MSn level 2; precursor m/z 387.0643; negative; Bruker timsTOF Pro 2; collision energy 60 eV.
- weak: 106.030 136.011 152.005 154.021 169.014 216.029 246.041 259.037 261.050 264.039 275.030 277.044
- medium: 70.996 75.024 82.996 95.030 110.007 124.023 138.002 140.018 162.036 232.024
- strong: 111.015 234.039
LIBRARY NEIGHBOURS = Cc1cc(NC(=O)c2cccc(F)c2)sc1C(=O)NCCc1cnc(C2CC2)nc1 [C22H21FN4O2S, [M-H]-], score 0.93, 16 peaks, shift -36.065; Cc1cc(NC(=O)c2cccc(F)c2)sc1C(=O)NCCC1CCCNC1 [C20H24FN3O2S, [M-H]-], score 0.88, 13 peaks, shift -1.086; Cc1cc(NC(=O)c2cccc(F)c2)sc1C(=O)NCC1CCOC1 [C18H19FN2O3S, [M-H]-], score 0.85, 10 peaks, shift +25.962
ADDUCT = [M-H]-
CANDIDATE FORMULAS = C19H17FN2O2S2 (+0.1 ppm), C12H15ClFN8O2P (-3.2 ppm), C17H6F2N10 (-7.5 ppm); 208 CHNOPSFCl formulas within 10 ppm
FORMULA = C19H17FN2O2S2
GROUPS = amide; benzene ring; thiophene; aryl fluoride
SMILES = Cc1cc(NC(=O)c2cccc(F)c2)sc1C(=O)NCCc1cccs1
